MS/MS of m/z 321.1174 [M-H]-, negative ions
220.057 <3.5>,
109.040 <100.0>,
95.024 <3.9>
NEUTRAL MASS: 322.1241
FORMULA: C15H16F2N4O2
SMILES: CN(CC(=O)Nc1cc(F)cc(F)c1)Cc1noc(C2CC2)n1
INSTRUMENT: Bruker timsTOF Pro 2
COLLISION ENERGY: 20/40/60 eV combined
CCS: 179.3
